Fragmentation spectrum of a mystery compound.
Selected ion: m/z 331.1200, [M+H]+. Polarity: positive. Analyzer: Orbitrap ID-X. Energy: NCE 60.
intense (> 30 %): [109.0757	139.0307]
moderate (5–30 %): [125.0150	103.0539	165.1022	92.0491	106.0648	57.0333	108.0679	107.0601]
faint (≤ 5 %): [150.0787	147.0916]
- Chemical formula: C18H19ClN2O2
- Enter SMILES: CCC(=O)Nc1ccc(NC(=O)CCc2ccccc2Cl)cc1
